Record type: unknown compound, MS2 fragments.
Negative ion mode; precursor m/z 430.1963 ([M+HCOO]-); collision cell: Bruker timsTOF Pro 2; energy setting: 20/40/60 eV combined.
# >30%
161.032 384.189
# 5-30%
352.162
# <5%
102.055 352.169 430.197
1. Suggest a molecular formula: C19H26F3N3O2
2. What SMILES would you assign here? COCCC(=O)NC1C2CCCN(c3ccc(C(F)(F)F)cn3)C2C1(C)C
3. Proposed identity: N-{8,8-dimethyl-2-[5-(trifluoromethyl)pyridin-2-yl]-2-azabicyclo[4.2.0]octan-7-yl}-3-methoxypropanamide
